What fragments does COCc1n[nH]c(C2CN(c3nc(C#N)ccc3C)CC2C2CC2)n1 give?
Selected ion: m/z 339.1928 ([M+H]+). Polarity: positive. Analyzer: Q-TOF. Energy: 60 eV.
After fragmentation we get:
[77.039 | 28.5 = C6H5+; 79.055 | 19.2 = C6H7+; 90.034 | 27.2 = C6H4N+; 91.055 | 31.1 = C7H7+; 92.052 | 18.9 = C6H6N+; 117.045 | 100.0 = C7H5N2+; 118.066 | 20.8 = C8H8N+; 119.065 | 21.0; 130.066 | 18.4; 133.066 | 35.1; 142.053 | 16.8 = C9H6N2+; 146.072 | 51.0 = C8H8N3+; 147.079 | 26.2; 157.077 | 37.0 = C10H9N2+; 158.072 | 14.1 = C9H8N3+; 170.073 | 18.9 = C10H8N3+; 182.073 | 18.9 = C11H8N3+; 184.088 | 58.4 = C11H10N3+; 196.088 | 23.3 = C12H10N3+]
CCS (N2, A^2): 178.5
